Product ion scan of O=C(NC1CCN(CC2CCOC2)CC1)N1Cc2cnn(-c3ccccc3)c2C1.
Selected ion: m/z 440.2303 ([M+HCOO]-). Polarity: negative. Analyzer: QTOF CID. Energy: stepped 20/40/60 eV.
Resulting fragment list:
119.036|0.02 [C5H3N4-]; 129.058|0.04; 130.065|0.13; 143.061|0.04 [C9H7N2-]; 157.077|0.38 [C10H9N2-]; 184.089|0.15 [C11H10N3-]; 344.117|0.03; 394.225|1.00 [C22H28N5O2-]
Collision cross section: 216.2
